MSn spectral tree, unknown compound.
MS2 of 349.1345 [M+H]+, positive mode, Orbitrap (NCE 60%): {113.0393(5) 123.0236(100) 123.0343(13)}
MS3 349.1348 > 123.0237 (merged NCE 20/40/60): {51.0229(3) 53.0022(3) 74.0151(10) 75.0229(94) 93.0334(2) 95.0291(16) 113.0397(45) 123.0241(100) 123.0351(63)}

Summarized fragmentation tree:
C21H18FN2O2+ -(C14H14N2O)-> C7H4FO+
formula: C21H17FN2O2
smiles: Cc1ccc(C2CC(c3ccccc3)=NN2C(=O)c2ccc(F)cc2)o1
name: 1-(4-fluorobenzoyl)-5-(5-methyl-2-furyl)-3-phenyl-4,5-dihydro-1H-pyrazole
